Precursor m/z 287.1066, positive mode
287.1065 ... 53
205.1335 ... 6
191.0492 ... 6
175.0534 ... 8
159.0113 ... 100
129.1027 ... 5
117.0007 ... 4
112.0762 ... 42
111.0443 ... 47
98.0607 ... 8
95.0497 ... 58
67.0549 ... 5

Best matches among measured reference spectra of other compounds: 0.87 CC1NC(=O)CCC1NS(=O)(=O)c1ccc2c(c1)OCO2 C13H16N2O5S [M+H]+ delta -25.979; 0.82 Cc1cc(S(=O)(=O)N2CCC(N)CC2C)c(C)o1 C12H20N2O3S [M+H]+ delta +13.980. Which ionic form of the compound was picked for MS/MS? [M+H]+. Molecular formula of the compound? C12H18N2O4S. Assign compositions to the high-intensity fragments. 175.0534 C6H11N2O2S+, 159.0113 C6H7O3S+, 112.0762 C6H10NO+, 98.0607 C5H8NO+, 95.0497 C6H7O+. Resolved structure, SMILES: Cc1cc(S(=O)(=O)NCC2(C)CCC(=O)N2)c(C)o1. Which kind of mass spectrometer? Bruker timsTOF Pro 2. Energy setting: stepped 20/40/60 eV. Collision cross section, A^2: 166.3.
